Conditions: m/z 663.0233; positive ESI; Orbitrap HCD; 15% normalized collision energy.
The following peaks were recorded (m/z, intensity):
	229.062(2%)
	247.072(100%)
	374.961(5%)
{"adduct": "[M+H]+", "formula": "C27H22N2O10S4", "smiles": "C1(=O)N(C)C2SSSSC13C(O)C1=COC=CC(OC(=O)c4ccc(OC)c(Oc5cc(C=O)ccc5O)c4)C1N3C2=O", "name": "Secoemestrin C", "reported_from": "Aspergillus foveolatus"}
